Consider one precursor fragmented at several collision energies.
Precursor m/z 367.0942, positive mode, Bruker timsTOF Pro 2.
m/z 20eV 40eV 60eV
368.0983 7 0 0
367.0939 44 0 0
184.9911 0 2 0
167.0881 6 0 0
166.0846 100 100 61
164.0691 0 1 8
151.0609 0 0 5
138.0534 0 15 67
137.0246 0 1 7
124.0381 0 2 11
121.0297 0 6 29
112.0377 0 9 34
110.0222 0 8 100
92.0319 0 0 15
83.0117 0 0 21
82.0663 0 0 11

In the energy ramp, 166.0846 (C7H11F3N+) starts as the base peak and 110.0222 (C3H3F3N+) ends as it.
1. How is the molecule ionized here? [M+H]+
2. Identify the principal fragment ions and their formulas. 166.0846 C7H11F3N+, 138.0534 C5H7F3N+, 112.0377 C3H5F3N+, 110.0222 C3H3F3N+, 92.0319 C3H4F2N+, 82.0663 C5H8N+
3. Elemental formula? C14H17F3N2O4S
4. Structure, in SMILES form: O=S(=O)(NC1CCN(CC(F)(F)F)CC1)c1ccc2c(c1)OCO2
5. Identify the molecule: N-[1-(2,2,2-trifluoroethyl)piperidin-4-yl]-1,3-dioxaindane-5-sulfonamide
